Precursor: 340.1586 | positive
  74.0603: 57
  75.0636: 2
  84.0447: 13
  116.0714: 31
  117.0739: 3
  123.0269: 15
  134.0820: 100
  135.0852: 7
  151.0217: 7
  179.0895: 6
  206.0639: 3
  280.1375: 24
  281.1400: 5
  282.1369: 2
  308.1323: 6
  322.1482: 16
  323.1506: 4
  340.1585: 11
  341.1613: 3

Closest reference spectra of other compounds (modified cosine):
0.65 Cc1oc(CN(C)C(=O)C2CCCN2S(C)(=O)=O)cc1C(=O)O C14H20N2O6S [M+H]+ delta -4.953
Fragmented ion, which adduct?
[M+H]+
Assigned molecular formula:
C17H25NO4S
Which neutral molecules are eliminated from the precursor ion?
H2O (water) to 322.1482
What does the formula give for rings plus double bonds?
6
Candidate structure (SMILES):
COC(=O)C(C)(CO)NC(=O)CSc1ccc(C(C)(C)C)cc1
Proper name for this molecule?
methyl 2-{2-[(4-tert-butylphenyl)sulfanyl]acetamido}-3-hydroxy-2-methylpropanoate
Instrument:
Bruker timsTOF Pro 2
Which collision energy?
20/40/60 eV combined
Collision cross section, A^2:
182.1
